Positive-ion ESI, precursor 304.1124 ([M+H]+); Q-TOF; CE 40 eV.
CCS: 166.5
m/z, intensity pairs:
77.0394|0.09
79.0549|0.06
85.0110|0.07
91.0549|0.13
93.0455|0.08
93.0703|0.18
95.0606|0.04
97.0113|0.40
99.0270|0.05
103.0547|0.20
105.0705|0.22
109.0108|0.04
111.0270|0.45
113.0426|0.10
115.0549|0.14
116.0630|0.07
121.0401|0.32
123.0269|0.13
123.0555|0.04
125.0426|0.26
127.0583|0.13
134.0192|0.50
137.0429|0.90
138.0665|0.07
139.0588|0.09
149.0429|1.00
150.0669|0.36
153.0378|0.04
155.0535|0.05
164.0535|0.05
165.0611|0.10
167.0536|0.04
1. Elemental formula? C15H17N3O2S
2. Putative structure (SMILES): Cc1ccc(C(=O)NCC2(C)OCCc3sccc32)nn1
3. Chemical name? 6-methyl-N-({4-methyl-4H,6H,7H-thieno[3,2-c]pyran-4-yl}methyl)pyridazine-3-carboxamide
